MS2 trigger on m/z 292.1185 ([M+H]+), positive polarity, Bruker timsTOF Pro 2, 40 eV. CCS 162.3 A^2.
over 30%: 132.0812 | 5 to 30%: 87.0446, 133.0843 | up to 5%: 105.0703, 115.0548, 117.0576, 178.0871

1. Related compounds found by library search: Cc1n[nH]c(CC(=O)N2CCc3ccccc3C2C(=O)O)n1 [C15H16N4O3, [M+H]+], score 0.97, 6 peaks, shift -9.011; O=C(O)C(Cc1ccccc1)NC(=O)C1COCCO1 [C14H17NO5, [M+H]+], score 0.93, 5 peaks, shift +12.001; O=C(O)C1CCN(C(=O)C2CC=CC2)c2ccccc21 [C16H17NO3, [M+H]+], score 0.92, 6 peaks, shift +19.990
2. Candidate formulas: C15H17NO5 (+1.9 ppm), C13H19F2NO2S (+2.6 ppm), C9H18N5O4P (+5.4 ppm), C13H14FN5O2 (-6.6 ppm), C12H21NO5S (-9.7 ppm); 28 CHNOPSFCl formulas within 10 ppm
3. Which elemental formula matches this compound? C15H17NO5
4. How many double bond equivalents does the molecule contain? 8
5. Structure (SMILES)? C1(C(=O)N2CCc3ccccc3C2C(=O)O)COCCO1
6. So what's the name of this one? 2-(1,4-dioxane-2-carbonyl)-1,2,3,4-tetrahydroisoquinoline-1-carboxylic acid
